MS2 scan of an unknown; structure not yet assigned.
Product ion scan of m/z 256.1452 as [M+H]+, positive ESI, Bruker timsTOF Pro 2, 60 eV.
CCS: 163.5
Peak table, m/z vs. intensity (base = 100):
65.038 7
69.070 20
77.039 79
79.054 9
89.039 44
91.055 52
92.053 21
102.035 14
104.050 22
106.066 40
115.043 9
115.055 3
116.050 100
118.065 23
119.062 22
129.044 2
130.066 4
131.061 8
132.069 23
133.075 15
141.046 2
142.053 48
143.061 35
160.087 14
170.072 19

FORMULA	C15H17N3O
GROUPS	amide; benzene ring; pyrazole
SMILES	O=C(Nc1ccn(-c2ccccc2)n1)C1CCCC1
NAME	N-(1-phenyl-1H-pyrazol-3-yl)cyclopentanecarboxamide
